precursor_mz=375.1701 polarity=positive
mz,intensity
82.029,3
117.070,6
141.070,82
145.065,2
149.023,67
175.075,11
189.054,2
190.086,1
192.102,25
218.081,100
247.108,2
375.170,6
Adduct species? [M+H]+
Which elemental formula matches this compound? C23H22N2O3
Main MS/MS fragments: 218.081 C12H12NO3+, 192.102 C11H14NO2+, 175.075 C11H11O2+, 141.070 C11H9+, 117.070 C9H9+
Any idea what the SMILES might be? O=C(NCc1cccc2ccccc12)N1CCC(c2ccc3c(c2)OCO3)C1
Instrument: Orbitrap ID-X
Which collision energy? 30% (normalized)
